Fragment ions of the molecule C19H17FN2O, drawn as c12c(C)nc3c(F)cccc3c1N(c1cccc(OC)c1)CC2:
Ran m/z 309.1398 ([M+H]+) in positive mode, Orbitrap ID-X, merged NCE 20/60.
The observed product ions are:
# below 5%
294.1166 [C18H15FN2O+]
# 5-30%
265.1135 [C17H14FN2+]
# above 30% of base peak
293.1087 [C18H14FN2O+] / 309.1397 [C19H18FN2O+]
